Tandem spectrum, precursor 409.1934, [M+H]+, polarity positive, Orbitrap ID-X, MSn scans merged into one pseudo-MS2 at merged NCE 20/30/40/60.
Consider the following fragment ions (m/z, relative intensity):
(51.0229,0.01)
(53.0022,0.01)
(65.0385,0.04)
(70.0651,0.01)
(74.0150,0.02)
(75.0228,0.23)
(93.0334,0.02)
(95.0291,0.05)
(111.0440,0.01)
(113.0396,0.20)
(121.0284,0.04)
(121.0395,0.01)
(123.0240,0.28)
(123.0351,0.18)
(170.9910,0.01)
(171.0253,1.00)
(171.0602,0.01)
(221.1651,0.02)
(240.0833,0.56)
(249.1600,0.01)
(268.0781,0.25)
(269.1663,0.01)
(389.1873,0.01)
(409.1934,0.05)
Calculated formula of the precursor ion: C21H27F2N2O4+. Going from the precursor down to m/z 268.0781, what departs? C8H15NO. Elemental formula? C21H26F2N2O4. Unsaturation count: 9. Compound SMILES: O=C(C1CCCN1C(=O)c1ccccc1OC(F)F)N1CC(C2CCOCC2)C1. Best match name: 1-[2-(difluoromethoxy)benzoyl]-2-[3-(oxan-4-yl)azetidine-1-carbonyl]pyrrolidine.
